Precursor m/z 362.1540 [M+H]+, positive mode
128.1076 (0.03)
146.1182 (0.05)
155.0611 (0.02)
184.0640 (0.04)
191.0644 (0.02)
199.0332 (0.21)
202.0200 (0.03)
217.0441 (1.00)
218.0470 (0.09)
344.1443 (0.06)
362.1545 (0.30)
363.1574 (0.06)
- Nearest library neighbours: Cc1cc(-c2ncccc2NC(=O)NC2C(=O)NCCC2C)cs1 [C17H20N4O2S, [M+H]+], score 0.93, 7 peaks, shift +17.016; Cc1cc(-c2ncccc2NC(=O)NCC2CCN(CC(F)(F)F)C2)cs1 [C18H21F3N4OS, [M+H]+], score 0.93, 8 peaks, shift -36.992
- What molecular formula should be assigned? C18H23N3O3S
- Annotate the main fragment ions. 344.1443 C18H22N3O2S+, 217.0441 C11H9N2OS+, 199.0332 C11H7N2S+, 146.1182 C7H16NO2+
- How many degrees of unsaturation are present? 9
- Detected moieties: alcohol, urea, pyridine, thiophene
- Structural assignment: Cc1cc(-c2ncccc2NC(=O)N(C)CC2(O)CCOCC2)cs1
- Instrument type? Bruker timsTOF Pro 2
- Energy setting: 20/40/60 eV combined
- CCS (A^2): 182.4
